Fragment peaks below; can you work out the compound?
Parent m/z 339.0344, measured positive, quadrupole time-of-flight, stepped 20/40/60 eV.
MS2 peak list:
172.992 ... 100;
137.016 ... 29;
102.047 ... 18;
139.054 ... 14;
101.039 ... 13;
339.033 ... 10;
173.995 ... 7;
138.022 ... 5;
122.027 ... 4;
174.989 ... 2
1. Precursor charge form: [M+H]+
2. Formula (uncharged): C12H16Cl2N2O3S
3. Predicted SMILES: CC(C(=O)NCCNS(C)(=O)=O)c1c(Cl)cccc1Cl
